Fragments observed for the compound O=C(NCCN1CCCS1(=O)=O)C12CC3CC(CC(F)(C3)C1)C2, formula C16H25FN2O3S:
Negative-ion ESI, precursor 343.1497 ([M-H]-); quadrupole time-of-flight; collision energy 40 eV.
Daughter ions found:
91.9816 (25, CH2NO2S-), 120.0116 (100, C3H6NO2S-), 196.1153 (10, C11H15FNO-), 343.1451 (11)
Ion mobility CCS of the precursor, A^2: 180.2
